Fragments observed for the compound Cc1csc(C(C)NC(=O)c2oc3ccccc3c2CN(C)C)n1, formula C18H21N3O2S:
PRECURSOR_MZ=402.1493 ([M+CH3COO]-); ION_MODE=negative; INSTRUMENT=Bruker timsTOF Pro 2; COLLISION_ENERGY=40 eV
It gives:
<pre>
  107.0383	29
  108.0465	25
  117.0355	57 C8H5O-
  132.0463	24 C8H6NO-
  158.0610	36 C10H8NO-
  176.0718	1000 C10H10NO2-
  186.0577	46 C11H8NO2-
  266.1079	58
  266.1136	38
  266.1189	31
  344.1365	40
  344.1434	134 C18H22N3O2S-
</pre>
